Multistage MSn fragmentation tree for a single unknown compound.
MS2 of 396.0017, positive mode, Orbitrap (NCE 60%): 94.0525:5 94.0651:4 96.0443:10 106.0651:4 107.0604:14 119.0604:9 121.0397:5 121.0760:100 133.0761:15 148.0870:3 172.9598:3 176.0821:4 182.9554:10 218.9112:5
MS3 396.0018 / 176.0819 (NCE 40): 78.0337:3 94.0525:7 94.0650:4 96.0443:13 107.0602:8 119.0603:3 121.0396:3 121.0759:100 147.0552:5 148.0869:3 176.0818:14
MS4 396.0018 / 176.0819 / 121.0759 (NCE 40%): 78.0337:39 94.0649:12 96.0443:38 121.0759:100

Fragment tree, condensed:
C15H15BrN3O3S+, minus C6H5BrO2S gives C9H10N3O+, minus C2HNO gives C7H9N2+
ADDUCT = [M+H]+
FORMULA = C15H14BrN3O3S
SMILES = O=C1CN(S(=O)(=O)c2ccc(Br)cc2)CCN1c1ccccn1
